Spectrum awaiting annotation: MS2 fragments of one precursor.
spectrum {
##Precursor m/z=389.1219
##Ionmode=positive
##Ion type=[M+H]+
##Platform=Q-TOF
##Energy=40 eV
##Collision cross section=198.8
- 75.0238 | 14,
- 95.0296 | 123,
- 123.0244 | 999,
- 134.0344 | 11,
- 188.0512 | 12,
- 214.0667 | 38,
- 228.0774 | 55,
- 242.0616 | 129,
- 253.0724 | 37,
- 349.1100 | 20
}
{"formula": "C19H15F3N4O2", "groups": "amide, benzene ring, pyrazole, aryl fluoride", "smiles": "Cc1[nH]nc(C(F)F)c1NC(=O)c1cccc(NC(=O)c2ccc(F)cc2)c1"}
